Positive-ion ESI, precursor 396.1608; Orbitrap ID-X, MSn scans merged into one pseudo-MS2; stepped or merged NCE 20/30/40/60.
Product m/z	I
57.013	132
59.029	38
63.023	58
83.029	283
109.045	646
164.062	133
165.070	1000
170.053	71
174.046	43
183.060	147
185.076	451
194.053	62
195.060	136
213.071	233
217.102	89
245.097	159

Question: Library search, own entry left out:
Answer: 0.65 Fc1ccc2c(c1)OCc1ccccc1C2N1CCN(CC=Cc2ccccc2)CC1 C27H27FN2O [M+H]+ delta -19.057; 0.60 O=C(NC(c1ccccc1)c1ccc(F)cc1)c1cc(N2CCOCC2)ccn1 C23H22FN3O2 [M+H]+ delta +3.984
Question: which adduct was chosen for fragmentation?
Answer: [M+H]+
Question: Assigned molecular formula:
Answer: C23H22FNO4
Question: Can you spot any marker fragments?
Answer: 109.045 = fluorobenzyl
Question: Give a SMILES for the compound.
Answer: COc1cccc(CNCc2ccc(C(=O)O)cc2)c1OCc1ccccc1F
Question: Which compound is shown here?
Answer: 4-[({2-[(2-fluorobenzyl)oxy]-3-methoxybenzyl}amino)methyl]benzoic acid
